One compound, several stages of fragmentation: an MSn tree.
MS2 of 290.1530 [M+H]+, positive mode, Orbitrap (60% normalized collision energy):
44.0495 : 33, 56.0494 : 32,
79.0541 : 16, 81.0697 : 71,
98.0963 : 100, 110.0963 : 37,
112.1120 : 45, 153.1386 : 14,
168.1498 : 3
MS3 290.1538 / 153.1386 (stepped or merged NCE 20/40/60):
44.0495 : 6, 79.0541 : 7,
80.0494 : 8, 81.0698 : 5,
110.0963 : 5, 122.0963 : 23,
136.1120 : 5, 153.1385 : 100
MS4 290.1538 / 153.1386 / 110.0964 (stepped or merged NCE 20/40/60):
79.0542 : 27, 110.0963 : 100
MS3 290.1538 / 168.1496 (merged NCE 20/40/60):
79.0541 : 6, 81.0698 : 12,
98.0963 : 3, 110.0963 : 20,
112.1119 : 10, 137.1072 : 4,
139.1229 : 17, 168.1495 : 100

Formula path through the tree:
C12H24N3O3S+, minus C3H7NO3S gives C9H17N2+, minus C2H5N gives C7H12N+
C12H24N3O3S+, minus C3H6O3S gives C9H18N3+
1. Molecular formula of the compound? C12H23N3O3S
2. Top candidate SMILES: CCS(=O)(=O)NCCN1CC(=O)NC2CCCCC21
